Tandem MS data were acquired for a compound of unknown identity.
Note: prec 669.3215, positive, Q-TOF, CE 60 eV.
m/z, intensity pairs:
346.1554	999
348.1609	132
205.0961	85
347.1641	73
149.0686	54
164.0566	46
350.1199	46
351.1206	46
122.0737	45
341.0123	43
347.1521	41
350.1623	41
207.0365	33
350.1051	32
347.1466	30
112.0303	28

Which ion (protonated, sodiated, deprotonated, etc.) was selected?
[2M+Na]+
Monoisotopic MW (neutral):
323.1667
Propose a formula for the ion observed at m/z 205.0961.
C11H13N2O2+
So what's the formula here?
C16H25N3O2S
Unsaturation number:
6
Known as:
(1r,4r)-4-[({methyl[2-(thiophen-2-yl)ethyl]carbamoyl}amino)methyl]cyclohexane-1-carboxamide
Translate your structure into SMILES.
CN(CCc1cccs1)C(=O)NCC1CCC(C(N)=O)CC1
